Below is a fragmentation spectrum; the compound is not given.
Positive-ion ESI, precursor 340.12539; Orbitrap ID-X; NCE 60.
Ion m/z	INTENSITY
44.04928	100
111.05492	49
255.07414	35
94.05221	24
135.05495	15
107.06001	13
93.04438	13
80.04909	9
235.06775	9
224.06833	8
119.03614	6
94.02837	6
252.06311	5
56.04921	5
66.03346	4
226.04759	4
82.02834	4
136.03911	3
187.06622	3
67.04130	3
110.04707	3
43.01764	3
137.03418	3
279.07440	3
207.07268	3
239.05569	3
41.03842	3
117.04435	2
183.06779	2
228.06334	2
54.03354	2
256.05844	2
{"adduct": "[M+H]+", "formula": "C16H16F3N3O2", "smiles": "CC(N)CC(=O)Nc1ccc(Oc2ccc(C(F)(F)F)cc2)nc1"}
